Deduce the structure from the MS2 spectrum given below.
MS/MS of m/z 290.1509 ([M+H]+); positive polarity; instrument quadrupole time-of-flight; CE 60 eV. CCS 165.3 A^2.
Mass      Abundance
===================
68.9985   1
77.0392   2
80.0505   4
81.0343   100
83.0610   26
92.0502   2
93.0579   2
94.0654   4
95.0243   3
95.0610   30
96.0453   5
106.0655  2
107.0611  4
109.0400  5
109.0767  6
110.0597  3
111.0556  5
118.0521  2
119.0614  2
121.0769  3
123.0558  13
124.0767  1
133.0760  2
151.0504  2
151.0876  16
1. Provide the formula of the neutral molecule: C15H19N3O3
2. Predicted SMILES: CN(Cc1ccco1)C(=O)C1CCOC1c1ccnn1C
